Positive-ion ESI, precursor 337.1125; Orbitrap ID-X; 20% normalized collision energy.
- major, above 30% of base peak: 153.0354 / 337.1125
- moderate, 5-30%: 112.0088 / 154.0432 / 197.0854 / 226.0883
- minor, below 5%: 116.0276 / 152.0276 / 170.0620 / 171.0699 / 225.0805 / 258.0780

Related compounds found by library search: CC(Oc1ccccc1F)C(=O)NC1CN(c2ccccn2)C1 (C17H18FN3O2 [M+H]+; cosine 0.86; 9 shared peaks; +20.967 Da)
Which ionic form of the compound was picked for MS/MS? [M+H]+
Assigned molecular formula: C15H17FN4O2S
Fragmentation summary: 197.0854 C8H13N4S+; 154.0432 C6H8N3S+; 153.0354 C8H6FO2+
Connectivity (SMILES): Cc1nnc(N2CC(NC(=O)C(C)Oc3ccccc3F)C2)s1
